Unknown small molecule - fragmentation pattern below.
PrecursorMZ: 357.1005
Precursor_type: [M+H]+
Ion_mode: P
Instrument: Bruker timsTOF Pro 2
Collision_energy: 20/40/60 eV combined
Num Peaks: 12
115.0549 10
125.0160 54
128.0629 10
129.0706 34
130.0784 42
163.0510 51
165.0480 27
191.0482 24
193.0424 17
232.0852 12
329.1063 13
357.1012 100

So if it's [M+H]+, the molecule itself is 357.1005 - 1.0073 = 356.0932 Da.
Formula: C19H17ClN2O3, +1.3 ppm, RDBE 12 (one of 114 candidates at 10 ppm).
Assign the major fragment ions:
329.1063 C18H18ClN2O2+, loss of carbon monoxide (CO)
163.0510 C8H7N2O2+, loss of C11H11ClO
130.0784 C10H10+, loss of C9H8ClN2O3
129.0706 C10H9+, loss of C9H9ClN2O3
128.0629 C10H8+, loss of C9H10ClN2O3
125.0160 C7H6Cl+, loss of C12H12N2O3; chlorobenzyl
115.0549 C9H7+, loss of C10H11ClN2O3
Structural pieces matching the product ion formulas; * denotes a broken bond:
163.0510 *Nc1ccc2oc(=O)n(C)c2c1
130.0784 *c1ccccc1CC1(*)CC1
129.0706 *c1ccccc1CC1(*)CC1
128.0629 *c1ccccc1CC1(*)CC1
Our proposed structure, Cn1c(=O)oc2ccc(NC(=O)C3(Cc4ccccc4Cl)CC3)cc21, matches the formula C19H17ClN2O3.
